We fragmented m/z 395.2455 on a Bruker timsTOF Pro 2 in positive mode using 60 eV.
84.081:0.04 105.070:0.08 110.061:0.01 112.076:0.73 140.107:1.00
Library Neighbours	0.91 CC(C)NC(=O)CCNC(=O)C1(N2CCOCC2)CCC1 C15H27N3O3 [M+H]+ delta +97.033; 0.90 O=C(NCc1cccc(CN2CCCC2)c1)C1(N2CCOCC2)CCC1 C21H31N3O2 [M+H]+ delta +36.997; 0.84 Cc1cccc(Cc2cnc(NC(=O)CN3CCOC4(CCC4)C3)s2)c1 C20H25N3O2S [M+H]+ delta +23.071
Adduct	[M+H]+
Neutral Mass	394.2369
Formula	C23H30N4O2
Fragments	140.107 C8H14NO+; 112.076 C6H10NO+; 105.070 C8H9+
Smiles	O=C(N1CCc2c(ncn2CCc2ccccc2)C1)C1(N2CCOCC2)CCC1
Name	4-{1-[1-(2-phenylethyl)-1H,4H,5H,6H,7H-imidazo[4,5-c]pyridine-5-carbonyl]cyclobutyl}morpholine
